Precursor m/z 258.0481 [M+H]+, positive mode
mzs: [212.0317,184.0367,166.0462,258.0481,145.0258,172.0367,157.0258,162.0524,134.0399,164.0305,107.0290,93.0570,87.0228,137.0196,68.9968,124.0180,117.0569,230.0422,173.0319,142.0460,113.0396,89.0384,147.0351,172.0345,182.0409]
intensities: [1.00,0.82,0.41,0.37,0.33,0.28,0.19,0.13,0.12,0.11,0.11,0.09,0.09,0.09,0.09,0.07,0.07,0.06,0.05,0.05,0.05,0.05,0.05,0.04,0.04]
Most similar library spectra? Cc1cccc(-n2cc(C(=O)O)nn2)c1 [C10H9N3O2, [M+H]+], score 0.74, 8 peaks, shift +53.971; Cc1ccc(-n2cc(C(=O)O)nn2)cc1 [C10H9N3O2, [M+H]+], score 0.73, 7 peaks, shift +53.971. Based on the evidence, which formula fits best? C10H6F3N3O2. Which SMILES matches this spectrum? O=C(O)c1cn(-c2cccc(C(F)(F)F)c2)nn1. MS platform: Orbitrap ID-X, MSn scans merged into one pseudo-MS2. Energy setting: merged NCE 20/30/40/60.
